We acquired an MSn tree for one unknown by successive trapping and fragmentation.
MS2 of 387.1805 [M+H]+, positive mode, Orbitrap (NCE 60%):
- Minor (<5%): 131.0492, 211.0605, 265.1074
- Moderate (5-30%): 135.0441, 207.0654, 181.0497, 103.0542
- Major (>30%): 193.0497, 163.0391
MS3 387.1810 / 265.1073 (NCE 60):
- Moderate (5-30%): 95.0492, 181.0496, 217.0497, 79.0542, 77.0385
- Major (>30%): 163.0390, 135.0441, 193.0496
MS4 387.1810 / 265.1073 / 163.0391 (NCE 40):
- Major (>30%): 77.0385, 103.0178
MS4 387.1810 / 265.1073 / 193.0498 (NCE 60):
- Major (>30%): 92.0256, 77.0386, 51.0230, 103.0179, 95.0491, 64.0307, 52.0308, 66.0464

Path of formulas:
C22H27O6+, minus C8H10O gives C14H17O5+, minus C5H10O2 gives C9H7O3+
C22H27O6+, minus C8H10O gives C14H17O5+, minus C4H8O gives C10H9O4+
What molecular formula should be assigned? C22H26O6. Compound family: Flavonoids / Flavans. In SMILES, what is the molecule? COc1cc(OC)c2c(c1CC(O)C(C)(C)O)OC(c1ccccc1)CC2=O.
